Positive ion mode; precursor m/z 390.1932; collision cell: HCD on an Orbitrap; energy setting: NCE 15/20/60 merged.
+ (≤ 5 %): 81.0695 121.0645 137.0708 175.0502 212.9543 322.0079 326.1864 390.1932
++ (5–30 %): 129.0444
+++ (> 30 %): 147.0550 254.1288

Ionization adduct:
[M+H]+
Composition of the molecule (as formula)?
C22H23N5O2
Structural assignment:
O=C(c1cnc2ccccc2n1)N1CCC(COc2ccc(C3CC3)nn2)CC1
